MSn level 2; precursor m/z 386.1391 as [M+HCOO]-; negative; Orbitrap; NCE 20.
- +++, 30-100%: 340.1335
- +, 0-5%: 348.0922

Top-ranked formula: C15H23N3O4S
Major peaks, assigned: 340.1335 C15H22N3O4S-
Enter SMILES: CC(=O)Nc1ccc(S(=O)(=O)NCCCN2CCOCC2)cc1
